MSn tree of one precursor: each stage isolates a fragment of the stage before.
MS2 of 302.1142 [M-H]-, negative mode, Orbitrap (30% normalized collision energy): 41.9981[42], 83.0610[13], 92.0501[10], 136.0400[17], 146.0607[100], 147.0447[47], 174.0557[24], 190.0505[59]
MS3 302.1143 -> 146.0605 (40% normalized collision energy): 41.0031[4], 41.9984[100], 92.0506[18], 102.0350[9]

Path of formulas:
C15H16N3O4- -(C6H8N2O3)-> C9H8NO-
Formula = C15H17N3O4
Smiles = c1cc(NC(=O)CCc2nc(C(C)C)no2)ccc1C(=O)O
